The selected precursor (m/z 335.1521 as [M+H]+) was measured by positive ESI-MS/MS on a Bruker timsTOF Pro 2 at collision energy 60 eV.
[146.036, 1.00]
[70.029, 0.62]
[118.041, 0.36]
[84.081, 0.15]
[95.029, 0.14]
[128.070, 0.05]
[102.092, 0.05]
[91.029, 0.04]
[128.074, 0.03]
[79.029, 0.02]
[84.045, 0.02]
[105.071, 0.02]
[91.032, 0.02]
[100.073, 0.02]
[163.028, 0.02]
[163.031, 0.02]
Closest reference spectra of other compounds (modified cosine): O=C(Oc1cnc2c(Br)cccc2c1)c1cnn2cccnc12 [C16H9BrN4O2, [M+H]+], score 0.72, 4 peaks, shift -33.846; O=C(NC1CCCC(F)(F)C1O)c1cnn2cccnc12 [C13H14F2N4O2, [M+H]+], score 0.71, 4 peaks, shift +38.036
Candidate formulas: C16H19FN4O3 (+2.1 ppm), C10H21F3N4O5 (-4.7 ppm), C9H24F2N6OS2 (+8.1 ppm); 55 CHNOPSFCl formulas within 10 ppm
Formula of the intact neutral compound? C16H19FN4O3
Identify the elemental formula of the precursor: C16H20FN4O3+
What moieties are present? urea; benzene ring; morpholine; aryl fluoride
Structure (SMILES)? CC1CN(C(=O)NC(C)c2nc(-c3cccc(F)c3)no2)CCO1
